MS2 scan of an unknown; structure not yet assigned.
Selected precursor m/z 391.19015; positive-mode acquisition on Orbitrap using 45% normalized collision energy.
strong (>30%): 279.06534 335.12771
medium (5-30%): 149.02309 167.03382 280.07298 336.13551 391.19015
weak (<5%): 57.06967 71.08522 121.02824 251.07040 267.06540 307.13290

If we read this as [M+H]+, the neutral should be 391.19015 - 1.0073 = 390.1829 Da.
There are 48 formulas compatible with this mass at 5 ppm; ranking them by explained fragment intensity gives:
C25H26O4 -0.6 ppm, 100%
C23H28F2OS 0.0 ppm, 99%
C15H24F2N6O4 +0.4 ppm, 97%
C16H28FN4O4P -0.9 ppm, 92%
C18H26N6O2S -2.4 ppm, 87%
Equal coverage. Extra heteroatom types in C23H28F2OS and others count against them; C25H26O4 stands (-0.6 ppm, RDBE 13).
MS2 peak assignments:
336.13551 C21H20O4+, loss of C4H7
335.12771 C21H19O4+, loss of butene (C4H8)
280.07298 C17H12O4+, loss of C8H15
279.06534 C17H11O4+, loss of C8H16
Fragmentation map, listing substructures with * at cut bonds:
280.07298 *Cc1cc(-c2cc(=O)c3cc(C*)c(O)cc3o2)ccc1O
279.06534 *Cc1cc(-c2cc(=O)c3cc(C*)c(O)cc3o2)ccc1O
Biosynthesis-based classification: Shikimates and Phenylpropanoids; Flavonoids
Structure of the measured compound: Licoflavone B, C25H26O4, CC(C)=CCc1cc(-c2cc(=O)c3cc(CC=C(C)C)c(O)cc3o2)ccc1O.
